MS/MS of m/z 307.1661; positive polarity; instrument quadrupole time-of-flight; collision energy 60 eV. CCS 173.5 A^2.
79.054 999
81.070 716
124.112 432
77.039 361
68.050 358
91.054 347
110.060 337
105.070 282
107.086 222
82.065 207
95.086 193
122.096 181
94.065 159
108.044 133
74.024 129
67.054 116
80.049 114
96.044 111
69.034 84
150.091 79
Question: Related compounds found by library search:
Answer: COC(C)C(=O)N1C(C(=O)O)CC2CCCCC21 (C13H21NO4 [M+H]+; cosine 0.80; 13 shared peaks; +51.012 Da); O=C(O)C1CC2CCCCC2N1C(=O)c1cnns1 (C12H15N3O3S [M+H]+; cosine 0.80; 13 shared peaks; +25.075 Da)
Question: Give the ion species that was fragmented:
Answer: [M+H]+
Question: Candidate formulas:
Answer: C16H22N2O4 (+2.8 ppm), C9H19FN8O3 (+7.9 ppm), C16H25ClF2O (+8.6 ppm), C13H23F5O2 (-9.8 ppm); 25 CHNOPSFCl formulas within 10 ppm
Question: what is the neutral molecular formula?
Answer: C16H22N2O4
Question: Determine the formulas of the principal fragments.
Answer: 124.112 C8H14N+; 110.060 C6H8NO+; 105.070 C8H9+; 91.054 C7H7+; 81.070 C6H9+; 79.054 C6H7+; 77.039 C6H5+; 68.050 C4H6N+
Question: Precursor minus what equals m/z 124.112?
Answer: C8H9NO4
Question: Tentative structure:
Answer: Cc1noc(C)c1CC(=O)N1C(C(=O)O)CC2CCCCC21
Question: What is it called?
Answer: 1-[2-(3,5-dimethyl-1,2-oxazol-4-yl)acetyl]-octahydro-1H-indole-2-carboxylic acid
